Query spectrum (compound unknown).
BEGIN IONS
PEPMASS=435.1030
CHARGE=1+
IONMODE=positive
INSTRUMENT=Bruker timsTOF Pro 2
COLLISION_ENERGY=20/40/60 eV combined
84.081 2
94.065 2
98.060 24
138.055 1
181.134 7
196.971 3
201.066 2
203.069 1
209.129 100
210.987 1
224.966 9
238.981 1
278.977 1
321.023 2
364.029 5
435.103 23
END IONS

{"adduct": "[M+H]+", "precursor_ion": "C19H24BrN4O3+", "fragments": "364.029 C15H15BrN3O3+; 224.966 C8H6BrN2O+; 209.129 C11H17N2O2+; 181.134 C10H17N2O+; 98.060 C5H8NO+", "formula": "C19H23BrN4O3", "rdbe": "10", "smiles": "O=C1CN(C(=O)C2CCCN(C(=O)N3CCCC3)C2)c2ccc(Br)cc2N1"}
